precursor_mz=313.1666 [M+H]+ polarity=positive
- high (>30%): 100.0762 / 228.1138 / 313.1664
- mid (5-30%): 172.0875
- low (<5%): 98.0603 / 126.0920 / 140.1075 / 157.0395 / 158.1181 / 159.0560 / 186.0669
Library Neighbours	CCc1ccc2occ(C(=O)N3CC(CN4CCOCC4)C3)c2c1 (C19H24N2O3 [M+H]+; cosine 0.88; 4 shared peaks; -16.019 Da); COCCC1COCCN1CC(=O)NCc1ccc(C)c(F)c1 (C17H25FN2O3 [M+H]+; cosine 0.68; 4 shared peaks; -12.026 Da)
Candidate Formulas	C17H20N4O2 (+2.2 ppm), C14H24ClF3N2 (+4.2 ppm), C9H25ClN8S (-5.8 ppm), C10H25FN6S2 (+8.7 ppm); 31 CHNOPSFCl formulas within 10 ppm
Formula	C17H20N4O2
Precursor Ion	C17H21N4O2+
Fragments	228.1138 C13H14N3O+; 186.0669 C10H8N3O+; 172.0875 C10H10N3+; 126.0920 C7H12NO+; 100.0762 C5H10NO+
Rdbe	10
Groups	amide, tertiary amine, pyridine, morpholine
Smiles	O=C(c1nccc2cccnc12)N1CC(CN2CCOCC2)C1
Instrument	Bruker timsTOF Pro 2
Collision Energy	20 eV
Ccs	175.5
